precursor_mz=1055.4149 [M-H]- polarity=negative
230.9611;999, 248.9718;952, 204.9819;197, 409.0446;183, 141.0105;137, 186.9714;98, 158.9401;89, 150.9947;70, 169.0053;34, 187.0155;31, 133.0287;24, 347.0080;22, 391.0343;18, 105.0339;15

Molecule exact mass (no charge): 1056.4252
Formula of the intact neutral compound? C52H74Cl2O18
Assign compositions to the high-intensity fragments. 409.0446 C16H19Cl2O8-, 248.9718 C9H7Cl2O4-, 230.9611 C9H5Cl2O3-, 204.9819 C8H7Cl2O2-, 186.9714 C8H5Cl2O-
Class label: Phenylpropanoids and polyketides > Macrolides and analogues
Output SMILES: C1(C)=CCC(C(C)O)OC(=O)C(COC2OC(C)C(OC(=O)c3c(O)c(Cl)c(O)c(Cl)c3CC)C(O)C2OC)=CC=CCC(O)C(C)=CC(CC)C(OC2OC(C)(C)C(OC(=O)C(C)C)C(O)C2O)C(C)=C1
Identified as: Fidaxomicin
Which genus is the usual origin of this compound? Dactylosporangium
Instrument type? Orbitrap ID-X
Energy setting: merged NCE 20/30/60
